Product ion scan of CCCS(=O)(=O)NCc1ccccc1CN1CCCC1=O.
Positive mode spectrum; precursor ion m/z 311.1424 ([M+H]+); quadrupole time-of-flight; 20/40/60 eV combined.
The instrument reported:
strong (>30%): 105.0709 [C8H9+] 188.1080 [C12H14NO+]
medium (5-30%): 77.0399 [C6H5+] 79.0556 [C6H7+] 103.0552 [C8H7+] 118.0661 [C8H8N+]
weak (<5%): 120.0813 [C8H10N+] 311.1434 [C15H23N2O3S+]
